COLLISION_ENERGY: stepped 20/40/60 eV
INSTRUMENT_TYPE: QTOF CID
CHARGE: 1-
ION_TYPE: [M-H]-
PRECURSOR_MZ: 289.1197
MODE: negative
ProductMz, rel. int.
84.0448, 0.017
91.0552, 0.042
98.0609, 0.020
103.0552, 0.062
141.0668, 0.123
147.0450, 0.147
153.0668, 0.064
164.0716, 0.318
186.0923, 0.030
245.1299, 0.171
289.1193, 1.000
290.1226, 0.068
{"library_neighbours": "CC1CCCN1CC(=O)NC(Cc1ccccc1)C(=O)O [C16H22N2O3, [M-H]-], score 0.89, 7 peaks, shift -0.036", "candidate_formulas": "C15H18N2O4 (+1.1 ppm), C12H22ClF3O2 (+3.2 ppm), C16H19FN2S (+5.8 ppm), C15H21ClF2O (+7.2 ppm), C14H21F2O2P (+7.8 ppm); 28 CHNOPSFCl formulas within 10 ppm", "formula": "C15H18N2O4", "fragments": "245.1299 C14H17N2O2-, 164.0716 C9H10NO2-, 153.0668 C7H9N2O2-, 147.0450 C9H7O2-, 141.0668 C6H9N2O2-, 103.0552 C8H7-, 91.0552 C7H7-", "neutral_losses": "CO2 (carbon dioxide) to 245.1299", "rdbe": "8", "groups": "carboxylic acid; amide; lactam; benzene ring", "smiles": "O=C(CN1CCCC1=O)NC(Cc1ccccc1)C(=O)O"}
